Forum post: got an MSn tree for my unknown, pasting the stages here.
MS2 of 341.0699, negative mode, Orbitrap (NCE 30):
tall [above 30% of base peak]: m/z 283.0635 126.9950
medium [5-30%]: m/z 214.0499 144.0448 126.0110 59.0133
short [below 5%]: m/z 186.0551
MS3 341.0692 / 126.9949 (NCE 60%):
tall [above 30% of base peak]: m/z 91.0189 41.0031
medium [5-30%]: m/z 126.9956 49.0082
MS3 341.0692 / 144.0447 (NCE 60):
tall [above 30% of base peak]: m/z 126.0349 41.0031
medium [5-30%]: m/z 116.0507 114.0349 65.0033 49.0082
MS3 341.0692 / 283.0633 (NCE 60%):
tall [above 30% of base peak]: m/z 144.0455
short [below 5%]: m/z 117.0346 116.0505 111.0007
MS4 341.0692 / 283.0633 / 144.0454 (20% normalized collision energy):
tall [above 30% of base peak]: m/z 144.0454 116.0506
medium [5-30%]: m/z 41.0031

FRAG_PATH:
C18H14ClN2O3-, minus C12H10N2O2 gives C6H4ClO-
C18H14ClN2O3-, minus C9H8ClNO2 gives C9H6NO-
C18H14ClN2O3-, minus C2H2O2 gives C16H12ClN2O-, minus C7H6ClN gives C9H6NO-
Q: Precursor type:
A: [M-H]-
Q: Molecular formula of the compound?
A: C18H15ClN2O3
Q: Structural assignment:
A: O=C(COc1ccc(Cl)cc1)NCc1cncc(-c2ccco2)c1
